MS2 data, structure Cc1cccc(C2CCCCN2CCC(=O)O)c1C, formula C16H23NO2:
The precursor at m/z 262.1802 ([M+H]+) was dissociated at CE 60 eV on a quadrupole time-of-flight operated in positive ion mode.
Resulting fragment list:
mz,intensity
91.055,85
105.071,36
115.055,73
119.086,100
128.063,78
129.071,68
130.078,41
143.086,53
Ion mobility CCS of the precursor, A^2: 160.4
